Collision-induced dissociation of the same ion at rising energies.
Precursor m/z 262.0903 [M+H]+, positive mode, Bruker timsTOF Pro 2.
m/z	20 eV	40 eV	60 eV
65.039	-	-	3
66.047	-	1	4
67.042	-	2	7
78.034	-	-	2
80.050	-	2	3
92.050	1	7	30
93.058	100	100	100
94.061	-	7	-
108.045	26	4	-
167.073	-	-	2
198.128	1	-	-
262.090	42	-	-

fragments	93.058 C6H7N+, 92.050 C6H6N+
formula	C14H15NO2S
smiles	Cc1ccc(C)c(S(=O)(=O)Cc2ccncc2)c1
